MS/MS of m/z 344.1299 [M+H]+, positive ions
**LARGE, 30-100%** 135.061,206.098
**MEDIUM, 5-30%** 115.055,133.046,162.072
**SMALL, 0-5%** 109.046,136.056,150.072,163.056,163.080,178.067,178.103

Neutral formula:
C19H18FNO4
Looking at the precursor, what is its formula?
C19H19FNO4+
Assigned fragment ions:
206.098 C12H13FNO+, 135.061 C9H8F+, 133.046 C9H6F+
Identify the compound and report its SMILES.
O=C(NCCOc1ccc2c(c1)OCO2)C1(c2ccc(F)cc2)CC1
Instrument:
Bruker timsTOF Pro 2
Collision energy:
40 eV
Collision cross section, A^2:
184.6
